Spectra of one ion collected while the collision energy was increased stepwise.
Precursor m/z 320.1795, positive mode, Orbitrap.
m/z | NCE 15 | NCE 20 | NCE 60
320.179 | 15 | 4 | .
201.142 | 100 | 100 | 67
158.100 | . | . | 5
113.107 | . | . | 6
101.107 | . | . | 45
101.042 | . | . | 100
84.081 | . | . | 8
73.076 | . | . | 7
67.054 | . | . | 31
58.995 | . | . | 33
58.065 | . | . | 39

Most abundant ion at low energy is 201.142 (C10H21N2S+); at high energy it is 101.042 (C5H9S+).
Adduct	[M+H]+
Formula	C17H25N3OS
Smiles	O=C(Nc1ccccc1)N1CCCN(C2CCSCC2)CC1
